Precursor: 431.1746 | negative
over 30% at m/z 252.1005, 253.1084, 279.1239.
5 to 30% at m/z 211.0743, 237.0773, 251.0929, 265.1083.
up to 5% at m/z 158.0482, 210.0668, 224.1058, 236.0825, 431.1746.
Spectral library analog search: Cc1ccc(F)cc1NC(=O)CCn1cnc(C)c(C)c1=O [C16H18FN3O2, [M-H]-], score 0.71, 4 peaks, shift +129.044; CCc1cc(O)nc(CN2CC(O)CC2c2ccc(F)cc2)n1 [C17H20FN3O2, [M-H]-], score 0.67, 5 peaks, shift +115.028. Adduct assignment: [M-H]-. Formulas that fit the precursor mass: C19H30F2N4OS2 (-2.4 ppm), C21H28N4O4S (-2.9 ppm), C18H38Cl2N2OS2 (+3.7 ppm); 80 CHNOPSFCl formulas within 5 ppm. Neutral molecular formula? C21H28N4O4S. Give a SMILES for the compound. COCCOc1cc2nccc(Nc3n[nH]c(C)c3C)c2cc1S(=O)(=O)C(C)(C)C. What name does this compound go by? RIP2 kinase inhibitor 2. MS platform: Orbitrap ID-X. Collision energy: NCE 45.
